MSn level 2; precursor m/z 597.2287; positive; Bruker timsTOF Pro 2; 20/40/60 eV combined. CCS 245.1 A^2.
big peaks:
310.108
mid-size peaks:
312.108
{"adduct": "[2M+Na]+", "formula": "C13H21NO4S"}
